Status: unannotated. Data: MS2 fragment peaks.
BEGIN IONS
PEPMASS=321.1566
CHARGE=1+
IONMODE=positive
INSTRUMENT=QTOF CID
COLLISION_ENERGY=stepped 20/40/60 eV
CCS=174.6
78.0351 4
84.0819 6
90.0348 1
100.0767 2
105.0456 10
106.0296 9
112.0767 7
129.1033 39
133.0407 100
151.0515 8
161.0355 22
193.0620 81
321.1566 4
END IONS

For [M+H]+ the neutral molecule weighs 321.1566 - 1.0073 = 320.1493.
We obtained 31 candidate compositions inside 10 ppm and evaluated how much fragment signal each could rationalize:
C15H20N4O4 +2.7 ppm, 97%
C13H22F2N4OS +3.4 ppm, 52%
C13H17FN8O -5.0 ppm, 58%
C9H21N8O3P +5.9 ppm, 27%
C20H20N2O2 -9.9 ppm, 68%
m/z 193.0620 unexplained by C20H20N2O2; explained by C15H20N4O4 as C9H9N2O3+.
The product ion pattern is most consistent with C15H20N4O4 (mass error +2.7 ppm, RDBE 8).
Peak-by-peak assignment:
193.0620 C9H9N2O3+, loss of C6H12N2O
161.0355 C8H5N2O2+, loss of C7H16N2O2
151.0515 C7H7N2O2+, loss of C8H14N2O2
133.0407 C7H5N2O+, loss of C8H16N2O3
129.1033 C6H13N2O+, loss of C9H8N2O3
112.0767 C6H10NO+, loss of C9H11N3O3
106.0296 C6H4NO+, loss of C9H17N3O3
105.0456 C6H5N2+, loss of C9H16N2O4
84.0819 C5H10N+, loss of C10H11N3O4; tetrahydropyridinium (piperidine type)
Assign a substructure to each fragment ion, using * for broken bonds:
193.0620 *C(=O)Nc1cccc(CC(=O)OC)n1
161.0355 *C(=O)Cc1cccc(NC(*)=O)n1
151.0515 *Nc1cccc(CC(=O)O*)n1
129.1033 *N1CCCC(C(N)=O)C1
The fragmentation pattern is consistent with COC(=O)Cc1cccc(NC(=O)N2CCCC(C(N)=O)C2)n1, formula C15H20N4O4.
